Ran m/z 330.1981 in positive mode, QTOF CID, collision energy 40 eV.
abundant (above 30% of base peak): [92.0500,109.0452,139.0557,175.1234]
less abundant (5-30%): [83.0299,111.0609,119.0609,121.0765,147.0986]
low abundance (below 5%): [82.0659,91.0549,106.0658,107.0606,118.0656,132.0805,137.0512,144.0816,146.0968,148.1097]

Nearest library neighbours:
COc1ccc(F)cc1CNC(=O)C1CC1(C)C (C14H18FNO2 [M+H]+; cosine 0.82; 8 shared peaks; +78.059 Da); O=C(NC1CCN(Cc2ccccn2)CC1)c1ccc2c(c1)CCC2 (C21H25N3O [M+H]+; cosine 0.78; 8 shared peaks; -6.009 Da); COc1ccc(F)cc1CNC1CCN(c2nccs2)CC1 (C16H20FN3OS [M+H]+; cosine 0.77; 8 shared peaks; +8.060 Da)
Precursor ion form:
[M+H]+
What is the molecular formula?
C19H24FN3O
MS2 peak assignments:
175.1234 C11H15N2+; 139.0557 C8H8FO+; 121.0765 C7H9N2+; 119.0609 C7H7N2+; 111.0609 C7H8F+; 109.0452 C7H6F+; 92.0500 C6H6N+; 83.0299 C5H4F+
Index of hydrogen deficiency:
9
Any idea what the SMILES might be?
COc1ccc(F)cc1CNC1CCN(Cc2ccncc2)CC1
